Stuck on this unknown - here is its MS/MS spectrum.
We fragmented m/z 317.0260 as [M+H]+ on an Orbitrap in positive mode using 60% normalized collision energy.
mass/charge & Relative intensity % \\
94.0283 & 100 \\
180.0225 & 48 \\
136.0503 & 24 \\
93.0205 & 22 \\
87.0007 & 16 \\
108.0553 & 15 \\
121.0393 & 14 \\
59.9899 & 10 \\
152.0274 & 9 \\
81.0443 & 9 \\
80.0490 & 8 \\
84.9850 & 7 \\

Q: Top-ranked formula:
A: C14H9ClN4OS
Q: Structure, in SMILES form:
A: Clc1ccccc1C1=Nn2c(nnc2-c2ccco2)SC1
